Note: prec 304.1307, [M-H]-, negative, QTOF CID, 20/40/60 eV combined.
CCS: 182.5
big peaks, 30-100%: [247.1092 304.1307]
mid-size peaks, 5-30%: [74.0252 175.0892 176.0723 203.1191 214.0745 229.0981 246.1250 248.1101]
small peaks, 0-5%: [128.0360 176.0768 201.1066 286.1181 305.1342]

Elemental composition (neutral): C15H19N3O4. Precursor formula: C15H18N3O4-. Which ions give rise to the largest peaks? 247.1092 C13H15N2O3-, 246.1250 C13H16N3O2-, 229.0981 C13H13N2O2-, 214.0745 C12H10N2O2-, 203.1191 C12H15N2O-, 176.0723 C10H10NO2-, 175.0892 C10H11N2O-, 74.0252 C2H4NO2-. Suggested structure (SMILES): C1CCN(c2ccc(OCC(=O)NC(C)C(N)=O)cc2)C1=O.
